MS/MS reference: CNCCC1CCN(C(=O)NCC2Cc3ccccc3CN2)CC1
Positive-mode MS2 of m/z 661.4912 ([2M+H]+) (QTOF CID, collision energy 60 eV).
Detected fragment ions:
189.1035(1000) = C11H13N2O+|112.1126(729) = C7H14N+|143.1544(296) = C8H19N2+|169.1335(92) = C9H17N2O+
Ion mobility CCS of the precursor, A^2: 268.9
